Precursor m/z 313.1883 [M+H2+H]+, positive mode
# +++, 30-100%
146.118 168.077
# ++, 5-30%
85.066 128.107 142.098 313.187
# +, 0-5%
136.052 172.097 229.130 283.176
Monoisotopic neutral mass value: 310.1641
Molecular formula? C14H22N4O4
Loss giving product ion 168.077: C7H15NO2
2D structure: COCCn1ccc(NC(=O)N2CCOC3(CCOC3)C2)n1
Instrument: Bruker timsTOF Pro 2
Collision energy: 20 eV
